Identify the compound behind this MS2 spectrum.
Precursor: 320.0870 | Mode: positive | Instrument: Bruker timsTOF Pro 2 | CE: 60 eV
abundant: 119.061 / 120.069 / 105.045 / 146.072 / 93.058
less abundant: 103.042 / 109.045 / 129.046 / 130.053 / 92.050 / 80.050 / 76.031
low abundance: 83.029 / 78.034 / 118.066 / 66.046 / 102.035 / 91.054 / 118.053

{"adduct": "[M+H]+", "neutral_mass": "319.0791", "precursor_ion": "C15H15FN3O2S+", "fragments": "130.053 C8H6N2+; 109.045 C7H6F+", "diagnostic_ions": "109.045 = fluorobenzyl", "formula": "C15H14FN3O2S", "rdbe": "10", "groups": "aniline nitrogen; sulfonamide; benzene ring; pyrazole; aryl fluoride", "smiles": "N(c1cc2cn[nH]c2cc1C)S(=O)(=O)Cc1ccc(F)cc1"}
